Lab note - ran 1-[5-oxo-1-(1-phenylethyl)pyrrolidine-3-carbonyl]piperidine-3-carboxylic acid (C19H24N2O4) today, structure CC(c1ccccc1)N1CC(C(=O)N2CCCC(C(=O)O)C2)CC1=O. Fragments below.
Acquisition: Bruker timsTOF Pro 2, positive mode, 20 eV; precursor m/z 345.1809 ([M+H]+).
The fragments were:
105.070:11[C8H9+] 184.098:3[C9H14NO3+] 212.093:15[C10H14NO4+] 223.109:13[C11H15N2O3+] 241.119:100[C11H17N2O4+] 345.182:2[C19H25N2O4+]
